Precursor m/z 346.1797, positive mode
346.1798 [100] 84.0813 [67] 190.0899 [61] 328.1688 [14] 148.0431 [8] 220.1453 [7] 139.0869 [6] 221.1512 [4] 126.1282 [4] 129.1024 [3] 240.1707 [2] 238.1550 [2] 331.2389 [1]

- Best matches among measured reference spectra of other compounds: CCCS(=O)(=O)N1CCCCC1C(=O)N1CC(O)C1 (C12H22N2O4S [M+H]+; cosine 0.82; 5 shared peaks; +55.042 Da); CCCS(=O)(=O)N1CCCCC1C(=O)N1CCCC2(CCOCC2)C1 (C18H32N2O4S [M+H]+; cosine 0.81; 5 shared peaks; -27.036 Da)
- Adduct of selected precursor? [M+H]+
- Which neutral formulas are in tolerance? C15H27N3O4S (+0.6 ppm), C14H25FN5O2P (-1.6 ppm), C17H29Cl2N3 (-4.1 ppm), C10H25ClFN7O3 (+9.5 ppm); 46 CHNOPSFCl formulas within 10 ppm
- Give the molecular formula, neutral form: C15H27N3O4S
- Fragmentation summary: 328.1688 C15H26N3O3S+; 190.0899 C8H16NO2S+; 84.0813 C5H10N+
- Functional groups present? amide; lactam; sulfonamide; piperidine
- Enter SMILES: CCCS(=O)(=O)N1CCCCC1C(=O)NCCC1CCC(=O)N1
- Instrument: Bruker timsTOF Pro 2
- Which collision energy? 20/40/60 eV combined
- Collision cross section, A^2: 173.9
